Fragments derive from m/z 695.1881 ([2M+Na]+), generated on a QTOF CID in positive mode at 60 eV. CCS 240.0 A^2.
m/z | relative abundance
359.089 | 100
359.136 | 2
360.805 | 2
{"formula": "C15H17ClN4O3", "rdbe": "9"}
